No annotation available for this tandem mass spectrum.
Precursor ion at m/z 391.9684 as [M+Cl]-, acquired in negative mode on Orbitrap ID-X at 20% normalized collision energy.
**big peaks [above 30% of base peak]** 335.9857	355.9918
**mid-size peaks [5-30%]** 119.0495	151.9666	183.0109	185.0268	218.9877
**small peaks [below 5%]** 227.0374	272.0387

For [M+Cl]- the neutral molecule weighs 391.9684 - 34.9694 = 356.9990.
Of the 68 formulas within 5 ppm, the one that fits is C12H14Cl2FNO4S (-4.1 ppm, RDBE 5).
Product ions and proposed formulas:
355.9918 C12H13Cl2FNO4S-, loss of hydrogen chloride (ClH)
335.9857 C12H12Cl2NO4S-, loss of ClFH2
185.0268 C8H9O3S-, loss of C4H5Cl3FNO
151.9666 C4H4Cl2NO-, loss of C8H10ClFO3S
Hit: Florfenicol, C12H14Cl2FNO4S, CS(=O)(=O)c1ccc(C(O)C(CF)NC(=O)C(Cl)Cl)cc1
